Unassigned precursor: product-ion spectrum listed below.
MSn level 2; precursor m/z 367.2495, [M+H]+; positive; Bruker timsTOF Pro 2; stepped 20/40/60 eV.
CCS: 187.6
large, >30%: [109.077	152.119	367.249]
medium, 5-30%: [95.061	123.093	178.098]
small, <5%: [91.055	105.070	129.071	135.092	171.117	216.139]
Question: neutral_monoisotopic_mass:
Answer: 366.2420
Question: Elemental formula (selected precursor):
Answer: C22H31N4O+
Question: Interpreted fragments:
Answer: 178.098 C9H12N3O+, 152.119 C8H14N3+, 123.093 C7H11N2+, 109.077 C6H9N2+, 95.061 C5H7N2+
Question: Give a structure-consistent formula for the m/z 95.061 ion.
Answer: C5H7N2+
Question: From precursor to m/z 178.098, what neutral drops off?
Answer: C13H19N
Question: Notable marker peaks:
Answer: 91.055 = benzyl/tropylium
Question: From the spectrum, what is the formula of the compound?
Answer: C22H30N4O
Question: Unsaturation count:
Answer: 10
Question: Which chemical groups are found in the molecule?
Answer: urea; benzene ring; pyrazole
Question: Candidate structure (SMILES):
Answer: Cn1ncc2c1CCCN(C(=O)NCC1CCCCC1c1ccccc1)C2
